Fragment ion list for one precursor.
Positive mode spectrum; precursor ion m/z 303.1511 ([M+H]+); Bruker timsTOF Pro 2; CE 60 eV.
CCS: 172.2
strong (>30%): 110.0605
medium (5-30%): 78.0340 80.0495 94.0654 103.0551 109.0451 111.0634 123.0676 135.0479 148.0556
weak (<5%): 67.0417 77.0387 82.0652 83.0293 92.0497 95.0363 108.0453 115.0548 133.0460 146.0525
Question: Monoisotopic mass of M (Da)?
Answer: 302.1431
Question: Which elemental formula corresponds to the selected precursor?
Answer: C17H20FN2O2+
Question: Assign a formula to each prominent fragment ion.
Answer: 148.0556 C9H7FN+; 135.0479 C8H6FN+; 123.0676 C7H9NO+; 110.0605 C6H8NO+; 109.0451 C7H6F+; 94.0654 C6H8N+; 80.0495 C5H6N+; 78.0340 C5H4N+
Question: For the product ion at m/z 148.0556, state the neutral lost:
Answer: C8H13NO2
Question: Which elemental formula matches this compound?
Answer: C17H19FN2O2
Question: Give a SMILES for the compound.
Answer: Cn1ccc(CN2CCOC(c3ccc(F)cc3)C2)cc1=O
Question: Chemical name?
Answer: 4-{[2-(4-fluorophenyl)morpholin-4-yl]methyl}-1-methyl-1,2-dihydropyridin-2-one
